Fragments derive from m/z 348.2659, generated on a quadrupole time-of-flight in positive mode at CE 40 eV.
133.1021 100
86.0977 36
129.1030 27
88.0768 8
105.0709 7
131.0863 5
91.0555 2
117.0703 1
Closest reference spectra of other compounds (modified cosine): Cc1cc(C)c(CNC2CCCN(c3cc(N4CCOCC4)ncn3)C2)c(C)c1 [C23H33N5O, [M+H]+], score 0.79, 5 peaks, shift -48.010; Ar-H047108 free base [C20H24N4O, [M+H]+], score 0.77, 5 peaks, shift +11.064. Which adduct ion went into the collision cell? [M+H]+. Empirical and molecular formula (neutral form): C20H33N3O2. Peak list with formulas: 133.1021 C10H13+; 129.1030 C6H13N2O+; 86.0977 C5H12N+. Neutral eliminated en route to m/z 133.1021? C10H21N3O2. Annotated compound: 3-[1-(2,5-dimethylphenyl)ethyl]-1-[2-methyl-2-(morpholin-4-yl)butyl]urea. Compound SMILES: CCC(C)(CNC(=O)NC(C)c1cc(C)ccc1C)N1CCOCC1.
